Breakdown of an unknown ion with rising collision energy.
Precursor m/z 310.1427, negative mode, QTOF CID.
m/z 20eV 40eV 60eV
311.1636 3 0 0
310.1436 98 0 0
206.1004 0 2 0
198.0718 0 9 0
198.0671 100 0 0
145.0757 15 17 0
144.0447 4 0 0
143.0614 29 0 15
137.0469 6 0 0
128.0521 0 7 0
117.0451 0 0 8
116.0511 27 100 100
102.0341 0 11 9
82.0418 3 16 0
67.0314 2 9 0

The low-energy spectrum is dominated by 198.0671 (C11H8N3O-), the high-energy spectrum by 116.0511 (C8H6N-).
1. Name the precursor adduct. [M-H]-
2. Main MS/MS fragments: 198.0671 C11H8N3O-, 143.0614 C9H7N2-, 116.0511 C8H6N-, 102.0341 C7H4N-, 82.0418 C3H4N3-
3. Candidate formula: C15H17N7O
4. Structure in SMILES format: Cn1ncnc1CNC(=O)NCc1ccccc1-n1cccn1
